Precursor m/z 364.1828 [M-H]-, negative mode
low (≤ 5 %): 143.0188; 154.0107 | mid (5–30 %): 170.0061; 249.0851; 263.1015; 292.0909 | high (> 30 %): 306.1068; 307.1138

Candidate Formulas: C16H29ClF5N (-2.2 ppm), C19H25F2N3O2 (-3.9 ppm), C11H27ClF3N7O (-4.6 ppm), C12H27F4N5OS (+7.8 ppm); 43 CHNOPSFCl formulas within 10 ppm
Formula: C19H25F2N3O2
Fragments: 307.1138 C15H15F2N3O2-; 306.1068 C15H14F2N3O2-; 292.0909 C14H12F2N3O2-; 263.1015 C14H13F2N2O-; 170.0061 C7H2F2NO2-
Smiles: C(=O)(Nc1cc(F)c(OC(C)(C)C)c(F)c1)c1cn(C)nc1C(C)(C)C
Instrument: Bruker timsTOF Pro 2
Collision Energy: 40 eV
Ccs: 197.9
